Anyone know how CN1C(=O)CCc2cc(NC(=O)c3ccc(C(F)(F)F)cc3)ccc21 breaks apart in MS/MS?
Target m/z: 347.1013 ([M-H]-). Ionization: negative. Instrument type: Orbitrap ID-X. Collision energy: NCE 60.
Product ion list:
strong (>30%): 145.026 [C7H4F3-]
medium (5-30%): 303.074 [C16H10F3N2O-] 201.066 [C11H9N2O2-] 41.998 [CNO-]
weak (<5%): 332.077 [C17H11F3N2O2-] 304.082 [C16H11F3N2O-] 189.016 187.050 [C10H7N2O2-] 186.043 [C10H6N2O2-] 173.071 [C10H9N2O-] 171.056 [C10H7N2O-] 144.045 [C9H6NO-]
